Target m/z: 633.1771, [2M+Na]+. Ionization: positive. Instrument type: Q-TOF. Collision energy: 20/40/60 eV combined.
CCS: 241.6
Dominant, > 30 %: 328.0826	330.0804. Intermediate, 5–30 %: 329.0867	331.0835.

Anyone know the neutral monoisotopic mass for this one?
305.0931
Which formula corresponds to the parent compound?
C15H16ClN3O2
Unsaturation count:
9
